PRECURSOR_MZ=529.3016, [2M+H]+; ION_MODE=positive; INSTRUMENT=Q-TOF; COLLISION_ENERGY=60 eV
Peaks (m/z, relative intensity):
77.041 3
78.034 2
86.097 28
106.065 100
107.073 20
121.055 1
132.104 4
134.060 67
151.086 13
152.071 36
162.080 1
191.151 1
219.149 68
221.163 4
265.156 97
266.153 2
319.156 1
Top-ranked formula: C14H20N2O3
Resolved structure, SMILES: C(C)C(C)C(NC(=O)C(C)c1cccnc1)C(=O)O
